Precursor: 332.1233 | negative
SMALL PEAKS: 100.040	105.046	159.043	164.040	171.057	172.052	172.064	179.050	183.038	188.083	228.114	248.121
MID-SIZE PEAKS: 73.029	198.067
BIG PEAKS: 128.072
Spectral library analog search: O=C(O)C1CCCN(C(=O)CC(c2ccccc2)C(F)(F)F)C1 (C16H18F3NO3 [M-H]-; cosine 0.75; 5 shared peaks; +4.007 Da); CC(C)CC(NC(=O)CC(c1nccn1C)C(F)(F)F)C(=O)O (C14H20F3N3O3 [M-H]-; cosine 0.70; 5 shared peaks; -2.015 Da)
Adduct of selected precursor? [M-H]-
Empirical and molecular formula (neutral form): C14H18F3N3O3
Which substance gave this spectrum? 2-[N-cyclopropyl-4,4,4-trifluoro-3-(1-methyl-1H-imidazol-2-yl)butanamido]propanoic acid
2D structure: CC(C(=O)O)N(C(=O)CC(c1nccn1C)C(F)(F)F)C1CC1
MS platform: Bruker timsTOF Pro 2
Collision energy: 40 eV
CCS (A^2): 167.7
